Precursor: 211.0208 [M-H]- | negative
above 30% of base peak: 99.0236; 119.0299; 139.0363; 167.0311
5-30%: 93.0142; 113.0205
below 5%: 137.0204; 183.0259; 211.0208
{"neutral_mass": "212.0285", "formula": "C10H6F2O3", "precursor_ion": "C10H5F2O3-", "smiles": "Cc1c(C(=O)O)oc2c(F)cc(F)cc12", "name": "5,7-difluoro-3-methyl-1-benzofuran-2-carboxylic acid", "instrument": "Orbitrap ID-X", "collision_energy": "stepped or merged NCE 15/20/60"}
